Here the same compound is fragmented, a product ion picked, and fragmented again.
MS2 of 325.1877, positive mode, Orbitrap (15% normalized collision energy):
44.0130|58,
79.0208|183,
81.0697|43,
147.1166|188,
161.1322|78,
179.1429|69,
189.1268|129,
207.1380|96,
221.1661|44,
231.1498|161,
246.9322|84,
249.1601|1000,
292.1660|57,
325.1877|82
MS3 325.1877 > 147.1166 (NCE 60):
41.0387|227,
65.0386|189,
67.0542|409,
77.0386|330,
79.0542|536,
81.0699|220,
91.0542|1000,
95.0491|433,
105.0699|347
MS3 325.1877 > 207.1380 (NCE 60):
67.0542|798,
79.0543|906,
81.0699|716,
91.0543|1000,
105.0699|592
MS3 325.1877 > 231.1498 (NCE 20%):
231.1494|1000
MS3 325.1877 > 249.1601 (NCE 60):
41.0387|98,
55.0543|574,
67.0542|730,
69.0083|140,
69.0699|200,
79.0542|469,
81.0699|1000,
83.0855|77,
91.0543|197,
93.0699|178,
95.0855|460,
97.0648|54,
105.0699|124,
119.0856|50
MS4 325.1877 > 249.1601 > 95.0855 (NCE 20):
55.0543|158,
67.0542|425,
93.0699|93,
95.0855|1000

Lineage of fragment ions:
C15H25N4O4+ -(CH6N2O3)-> C14H19N2O+
C15H25N4O4+ -(CH4N2O2)-> C14H21N2O2+ -(C7H10N2O2)-> C7H11+
adduct: [M+H]+
formula: C15H24N4O4
smiles: NC(=O)c1noc(C(CCCC2CCCCC2)CC(=O)NO)n1
